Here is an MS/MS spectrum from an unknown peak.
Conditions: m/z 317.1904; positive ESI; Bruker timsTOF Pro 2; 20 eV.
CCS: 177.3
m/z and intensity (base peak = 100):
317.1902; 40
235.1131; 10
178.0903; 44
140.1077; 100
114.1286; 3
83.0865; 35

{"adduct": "[M+H]+", "neutral_mass": "316.1821", "precursor_ion": "C15H29N2O3S+", "formula": "C15H28N2O3S", "rdbe": "3", "smiles": "CN(C(=O)NCCS(=O)(=O)CC1CCC1)C1CCCCC1"}
